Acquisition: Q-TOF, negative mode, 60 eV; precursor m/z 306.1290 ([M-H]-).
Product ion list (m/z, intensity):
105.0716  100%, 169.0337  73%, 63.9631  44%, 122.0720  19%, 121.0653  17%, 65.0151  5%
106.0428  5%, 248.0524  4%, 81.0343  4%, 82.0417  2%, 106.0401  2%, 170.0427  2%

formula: C15H21N3O2S
fragments: 169.0337 C8H9O2S-, 122.0720 C6H8N3-, 105.0716 C8H9-, 65.0151 C3HN2-, 63.9631 O2S-
rdbe: 7
groups: sulfonamide, benzene ring, pyrazole
smiles: CCc1ccc(S(=O)(=O)Nc2ccnn2C(C)(C)C)cc1
